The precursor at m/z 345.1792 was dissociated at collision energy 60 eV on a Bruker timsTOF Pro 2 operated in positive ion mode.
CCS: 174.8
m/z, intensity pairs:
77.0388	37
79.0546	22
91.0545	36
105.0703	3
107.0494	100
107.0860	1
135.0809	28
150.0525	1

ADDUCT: [M+H]+
NEUTRAL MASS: 344.1712
PRECURSOR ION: C17H24F3N2O2+
FRAGMENTS: 135.0809 C9H11O+; 107.0494 C7H7O+; 105.0703 C8H9+; 91.0545 C7H7+; 79.0546 C6H7+; 77.0388 C6H5+
DIAGNOSTIC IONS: 91.0545 = benzyl/tropylium; 77.0388 = phenyl
FORMULA: C17H23F3N2O2
RDBE: 6
GROUPS: amide, tertiary amine, benzene ring, piperidine, trifluoromethyl
SMILES: CCOc1cccc(CN2CC(NC(C)=O)CCC2C(F)(F)F)c1
